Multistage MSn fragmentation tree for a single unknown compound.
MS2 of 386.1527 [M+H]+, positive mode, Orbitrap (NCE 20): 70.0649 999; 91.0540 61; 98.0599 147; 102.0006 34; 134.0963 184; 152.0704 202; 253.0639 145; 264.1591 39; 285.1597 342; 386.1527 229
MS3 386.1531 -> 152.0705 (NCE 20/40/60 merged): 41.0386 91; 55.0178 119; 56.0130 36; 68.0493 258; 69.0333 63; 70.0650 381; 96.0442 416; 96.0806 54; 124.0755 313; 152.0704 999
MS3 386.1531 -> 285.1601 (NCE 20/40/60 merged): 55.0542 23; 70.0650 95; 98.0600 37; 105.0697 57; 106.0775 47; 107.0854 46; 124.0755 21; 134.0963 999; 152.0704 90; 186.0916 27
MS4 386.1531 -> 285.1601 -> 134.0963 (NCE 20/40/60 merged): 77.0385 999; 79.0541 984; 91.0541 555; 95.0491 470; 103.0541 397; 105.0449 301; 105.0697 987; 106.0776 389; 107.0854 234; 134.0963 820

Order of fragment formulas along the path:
C20H24N3O3S+ -(C12H14N2OS)-> C8H10NO2+
C20H24N3O3S+ -(C3H3NOS)-> C17H21N2O2+ -(C8H9NO2)-> C9H12N+
Q: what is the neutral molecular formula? C20H23N3O3S
Structure, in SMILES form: Cc1ccc(N2CC(C(=O)N3CCC(Oc4nccs4)C3)CC2=O)cc1C
So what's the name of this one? 1-(3,4-dimethylphenyl)-4-[3-(1,3-thiazol-2-yloxy)pyrrolidine-1-carbonyl]pyrrolidin-2-one
